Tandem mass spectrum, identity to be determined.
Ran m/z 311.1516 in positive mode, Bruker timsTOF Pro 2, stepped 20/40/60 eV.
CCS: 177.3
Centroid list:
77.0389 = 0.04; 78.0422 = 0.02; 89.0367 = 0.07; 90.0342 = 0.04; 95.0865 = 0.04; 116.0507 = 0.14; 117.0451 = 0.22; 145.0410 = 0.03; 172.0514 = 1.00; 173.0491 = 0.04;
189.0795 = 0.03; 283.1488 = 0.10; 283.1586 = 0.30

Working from [M+H-CH3OH]+: M = 311.1516 + 31.0189 = 342.1705 Da.
Q: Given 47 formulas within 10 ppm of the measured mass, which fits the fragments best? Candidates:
C11H22N10OS +1.9 ppm, 67%
C9H24FN8O3P +3.6 ppm, 70%
C18H22N4O3 +3.9 ppm, 80%
C12H23N8O2P +7.0 ppm, 78%
Parsimony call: C18H22N4O3 (+3.9 ppm, RDBE 10) beats C12H23N8O2P, which covers the fragments equally but needs more heteroatom kinds.
Product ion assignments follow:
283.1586 C16H19N4O+, loss of carbon monoxide (CO)
173.0491 C8H5N4O+, loss of C9H14O
172.0514 C9H6N3O+, loss of C8H13NO
116.0507 C8H6N+, loss of C9H13N3O2
95.0865 C7H11+, loss of C10H8N4O2
Structural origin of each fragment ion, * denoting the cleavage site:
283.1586 *C1(NC(=O)c2cnn(-c3ccccc3)n2)CCC(C)CC1
172.0514 *C(=O)c1cnn(-c2ccccc2)n1
95.0865 *C1(*)CCC(C)CC1
So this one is methyl 4-methyl-1-(2-phenyl-2H-1,2,3-triazole-4-amido)cyclohexane-1-carboxylate, C18H22N4O3, with SMILES COC(=O)C1(NC(=O)c2cnn(-c3ccccc3)n2)CCC(C)CC1.
